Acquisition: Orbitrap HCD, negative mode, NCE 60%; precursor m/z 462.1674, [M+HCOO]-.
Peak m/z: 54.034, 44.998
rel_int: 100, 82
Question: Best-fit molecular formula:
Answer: C24H23N3O4
Question: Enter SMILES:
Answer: COc1ccc(OC)c(-c2cc(C(=O)NCc3ccc(-c4ccoc4)cc3)n(C)n2)c1
